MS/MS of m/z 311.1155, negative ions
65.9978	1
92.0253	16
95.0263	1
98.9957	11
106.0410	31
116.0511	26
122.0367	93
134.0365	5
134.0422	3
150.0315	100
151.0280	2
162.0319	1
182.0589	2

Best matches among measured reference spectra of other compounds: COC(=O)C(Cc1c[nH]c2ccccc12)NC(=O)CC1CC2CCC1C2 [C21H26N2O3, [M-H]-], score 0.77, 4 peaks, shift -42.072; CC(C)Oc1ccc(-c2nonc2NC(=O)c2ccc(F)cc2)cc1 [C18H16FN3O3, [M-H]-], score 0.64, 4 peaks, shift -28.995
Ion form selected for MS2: [M-H]-
Provide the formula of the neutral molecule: C16H16N4O3
Interpreted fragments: 150.0315 C6H4N3O2-, 122.0367 C5H4N3O-, 116.0511 C8H6N-, 106.0410 C5H4N3-, 92.0253 C4H2N3-
From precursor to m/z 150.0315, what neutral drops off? C10H11NO
Unsaturation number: 11
Which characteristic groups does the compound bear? ester; amide; methoxy; benzene ring; indole; pyrazole
Structure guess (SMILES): c12ccccc1c(CC(NC(=O)c1cc[nH]n1)C(=O)OC)c[nH]2
Instrument: Bruker timsTOF Pro 2
CE: 40 eV
CCS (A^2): 174.0
